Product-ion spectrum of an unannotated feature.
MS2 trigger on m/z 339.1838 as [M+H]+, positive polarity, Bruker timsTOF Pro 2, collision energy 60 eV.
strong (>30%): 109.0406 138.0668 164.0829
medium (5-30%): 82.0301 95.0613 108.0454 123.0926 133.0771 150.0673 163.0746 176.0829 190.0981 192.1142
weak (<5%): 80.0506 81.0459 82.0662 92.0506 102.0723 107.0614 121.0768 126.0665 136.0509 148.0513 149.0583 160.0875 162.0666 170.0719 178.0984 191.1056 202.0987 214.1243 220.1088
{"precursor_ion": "C16H24FN4O3+", "fragments": "190.0981 C10H12N3O+, 163.0746 C10H11O2+, 162.0666 C8H8N3O+, 126.0665 C5H8N3O+, 102.0723 C5H9FN+, 82.0662 C5H8N+", "formula": "C16H23FN4O3", "smiles": "COc1ccnc(N2CCC(C(=O)N3CC(F)CC3CO)CC2)n1", "name": "[(2S,4S)-4-fluoro-1-[1-(4-methoxypyrimidin-2-yl)piperidine-4-carbonyl]pyrrolidin-2-yl]methanol"}
